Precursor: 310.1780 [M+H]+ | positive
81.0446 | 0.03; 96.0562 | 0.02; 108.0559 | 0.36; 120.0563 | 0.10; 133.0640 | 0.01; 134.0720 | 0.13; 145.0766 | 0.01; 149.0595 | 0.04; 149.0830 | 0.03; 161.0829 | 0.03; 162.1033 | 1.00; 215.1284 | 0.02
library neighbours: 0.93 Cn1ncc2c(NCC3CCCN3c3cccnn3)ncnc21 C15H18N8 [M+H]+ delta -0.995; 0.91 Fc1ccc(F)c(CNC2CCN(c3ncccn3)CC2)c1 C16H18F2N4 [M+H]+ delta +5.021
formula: C16H19N7
rdbe: 11
smiles: Cc1nnc(NCC2CCCN2c2cccnn2)c(C#N)c1C
instrument: Bruker timsTOF Pro 2
collision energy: 40 eV
ccs: 174.2
